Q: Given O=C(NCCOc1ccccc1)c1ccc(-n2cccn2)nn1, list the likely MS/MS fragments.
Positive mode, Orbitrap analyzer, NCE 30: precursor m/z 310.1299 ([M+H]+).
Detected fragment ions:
Intense, over 30%: [191.056 / 216.088 [C10H10N5O+]]
Moderate, 5 to 30%: [172.062 [C8H6N5+]]
Faint, up to 5%: [94.040 [C4H4N3+] / 121.065 [C8H9O+] / 292.120 [C16H14N5O+]]
